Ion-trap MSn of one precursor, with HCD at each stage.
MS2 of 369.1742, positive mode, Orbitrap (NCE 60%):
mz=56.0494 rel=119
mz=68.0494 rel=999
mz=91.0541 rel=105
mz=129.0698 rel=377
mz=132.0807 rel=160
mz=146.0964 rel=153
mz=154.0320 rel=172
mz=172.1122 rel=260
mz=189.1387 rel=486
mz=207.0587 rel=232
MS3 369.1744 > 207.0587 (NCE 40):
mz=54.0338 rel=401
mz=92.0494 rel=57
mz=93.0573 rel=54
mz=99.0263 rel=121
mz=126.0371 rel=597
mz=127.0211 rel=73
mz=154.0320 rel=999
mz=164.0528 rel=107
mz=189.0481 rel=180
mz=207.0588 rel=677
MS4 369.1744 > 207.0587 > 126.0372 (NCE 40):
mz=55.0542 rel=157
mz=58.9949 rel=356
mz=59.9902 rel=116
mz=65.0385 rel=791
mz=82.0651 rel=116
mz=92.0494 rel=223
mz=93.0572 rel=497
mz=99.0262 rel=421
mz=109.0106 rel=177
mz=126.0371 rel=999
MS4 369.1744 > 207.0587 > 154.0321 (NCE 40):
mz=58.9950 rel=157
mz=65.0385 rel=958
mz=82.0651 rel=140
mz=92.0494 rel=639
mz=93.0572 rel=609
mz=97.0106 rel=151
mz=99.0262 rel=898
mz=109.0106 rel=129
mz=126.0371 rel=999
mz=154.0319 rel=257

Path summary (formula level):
C20H25N4OS+ -(C10H14N2)-> C10H11N2OS+ -(C3H3N)-> C7H8NOS+
Q: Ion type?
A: [M+H]+
Q: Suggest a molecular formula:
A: C20H24N4OS
Q: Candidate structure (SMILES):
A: Cc1sc2nc(C(C)N3CC(N)C(c4ccccc4)C3)[nH]c(=O)c2c1C
